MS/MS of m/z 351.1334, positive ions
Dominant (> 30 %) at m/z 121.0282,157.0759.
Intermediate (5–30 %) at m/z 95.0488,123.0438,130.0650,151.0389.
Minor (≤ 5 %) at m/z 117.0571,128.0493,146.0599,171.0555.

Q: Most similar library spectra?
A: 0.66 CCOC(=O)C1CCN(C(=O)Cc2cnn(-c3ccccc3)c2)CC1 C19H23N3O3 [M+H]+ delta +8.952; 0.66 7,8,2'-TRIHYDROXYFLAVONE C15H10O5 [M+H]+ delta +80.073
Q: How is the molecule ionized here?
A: [M+H]+
Q: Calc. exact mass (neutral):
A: 350.1267
Q: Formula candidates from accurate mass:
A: C17H22ClF3O2 (+0.2 ppm), C10H24F2N4O3S2 (+1.0 ppm), C20H18N2O4 (-1.5 ppm), C20H21ClF2O (+3.5 ppm), C14H23ClN2O6 (+4.7 ppm); 41 CHNOPSFCl formulas within 5 ppm
Q: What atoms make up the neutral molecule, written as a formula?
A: C20H18N2O4
Q: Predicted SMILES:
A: CCOC(=O)COc1ccccc1C(=O)c1cnn(-c2ccccc2)c1
Q: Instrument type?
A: Orbitrap ID-X
Q: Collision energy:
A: NCE 60%
